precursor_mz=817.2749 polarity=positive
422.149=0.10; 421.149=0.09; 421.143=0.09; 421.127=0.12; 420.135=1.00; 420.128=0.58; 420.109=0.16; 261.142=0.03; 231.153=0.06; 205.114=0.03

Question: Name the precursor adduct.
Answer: [2M+Na]+
Question: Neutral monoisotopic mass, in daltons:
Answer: 397.1438
Question: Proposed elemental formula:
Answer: C21H20FN3O4
Question: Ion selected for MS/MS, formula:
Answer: C42H40F2N6NaO8+
Question: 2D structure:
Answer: C1CN(C(=O)c2ccc(O)cc2F)CCC1c1noc(-c2ccccc2OC)n1
Question: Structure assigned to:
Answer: 3-fluoro-4-{4-[5-(2-methoxyphenyl)-1,2,4-oxadiazol-3-yl]piperidine-1-carbonyl}phenol
Question: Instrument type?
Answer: Bruker timsTOF Pro 2
Question: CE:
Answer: 60 eV
Question: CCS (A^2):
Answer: 276.9
